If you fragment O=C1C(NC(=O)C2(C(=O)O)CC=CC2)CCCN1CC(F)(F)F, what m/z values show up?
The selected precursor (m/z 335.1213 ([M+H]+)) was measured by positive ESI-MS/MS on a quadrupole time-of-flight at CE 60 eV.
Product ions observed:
152.069 100
110.022 44
112.037 18
93.034 12
70.066 9
83.011 7
92.032 7
160.058 6
179.079 5
83.050 4
65.039 3
180.062 3
96.045 3
67.054 3
150.053 3
80.050 3
68.050 2
Collision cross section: 169.4
